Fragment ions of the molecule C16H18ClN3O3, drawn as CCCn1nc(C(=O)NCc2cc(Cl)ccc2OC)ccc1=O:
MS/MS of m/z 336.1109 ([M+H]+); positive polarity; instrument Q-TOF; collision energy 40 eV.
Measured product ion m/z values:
89.0394	79	C7H5+
91.0549	128	C7H7+
125.0161	999	C7H6Cl+
127.0314	200	C7H8Cl+
155.0268	911	C8H8ClO+
CCS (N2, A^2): 185.6
